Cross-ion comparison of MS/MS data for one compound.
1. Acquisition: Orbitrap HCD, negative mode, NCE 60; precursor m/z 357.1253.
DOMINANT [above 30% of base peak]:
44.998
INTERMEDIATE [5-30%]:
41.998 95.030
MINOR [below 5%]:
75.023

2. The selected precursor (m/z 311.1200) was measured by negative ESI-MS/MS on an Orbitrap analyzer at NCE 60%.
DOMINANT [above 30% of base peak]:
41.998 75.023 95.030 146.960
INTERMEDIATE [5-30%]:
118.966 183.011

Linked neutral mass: 312.1271 from 357.1253 as [M+HCOO]-; 312.1273 from 311.1200 as [M-H]-
Formula	C18H17FN2O2
Fragments	from the [M-H]- precursor, 95.030 C6H4F-, 75.023 C6H3-, 41.998 CNO-
Smiles	O=C(NCC1CC(=O)N(c2ccccc2)C1)c1ccccc1F
